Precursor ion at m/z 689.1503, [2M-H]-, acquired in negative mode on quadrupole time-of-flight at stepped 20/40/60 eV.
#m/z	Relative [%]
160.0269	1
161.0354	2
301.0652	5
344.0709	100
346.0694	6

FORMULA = C16H15N3O4S
FRAGMENTS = 344.0709 C16H14N3O4S-
SMILES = Cc1cccc(CNS(=O)(=O)c2ccc3[nH]c(=O)[nH]c(=O)c3c2)c1
